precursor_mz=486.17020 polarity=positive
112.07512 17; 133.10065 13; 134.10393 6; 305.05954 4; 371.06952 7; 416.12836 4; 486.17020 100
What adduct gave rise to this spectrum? [M+H]+. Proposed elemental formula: C24H25ClFN5O3. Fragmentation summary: 416.12836 C20H20ClFN5O2+, 112.07512 C6H10NO+. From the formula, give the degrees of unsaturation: 14. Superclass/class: Organoheterocyclic compounds > Diazanaphthalenes > Benzodiazines. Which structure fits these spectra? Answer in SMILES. CN(C)CC=CC(=O)Nc1cc2c(Nc3ccc(F)c(Cl)c3)ncnc2cc1OC1CCOC1. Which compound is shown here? Afatinib. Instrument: Orbitrap ID-X. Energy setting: 20% (normalized).
